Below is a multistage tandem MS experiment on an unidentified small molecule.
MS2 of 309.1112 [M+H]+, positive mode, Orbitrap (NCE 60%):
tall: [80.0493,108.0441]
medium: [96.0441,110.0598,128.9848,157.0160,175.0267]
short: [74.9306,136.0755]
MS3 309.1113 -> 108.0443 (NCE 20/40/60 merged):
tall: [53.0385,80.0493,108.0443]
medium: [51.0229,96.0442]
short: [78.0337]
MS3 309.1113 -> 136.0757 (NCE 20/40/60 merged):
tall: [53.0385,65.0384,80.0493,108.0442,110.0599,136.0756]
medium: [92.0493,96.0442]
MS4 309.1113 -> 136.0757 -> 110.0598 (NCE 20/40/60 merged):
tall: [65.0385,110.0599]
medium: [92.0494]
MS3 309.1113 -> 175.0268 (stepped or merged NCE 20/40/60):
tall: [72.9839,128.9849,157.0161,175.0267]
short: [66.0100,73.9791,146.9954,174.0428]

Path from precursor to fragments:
C14H18ClN4O2+ -(C8H12ClN3O)-> C6H6NO+
C14H18ClN4O2+ -(C6H8ClN3O)-> C8H10NO+ -(C2H2)-> C6H8NO+
Q: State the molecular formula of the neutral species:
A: C14H17ClN4O2
Q: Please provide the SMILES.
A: CCOc1ncccc1CNC(=O)c1nn(CC)cc1Cl
Q: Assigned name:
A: 4-CHLORO-N-[(2-ETHOXYPYRIDIN-3-YL)METHYL]-1-ETHYL-1H-PYRAZOLE-3-CARBOXAMIDE
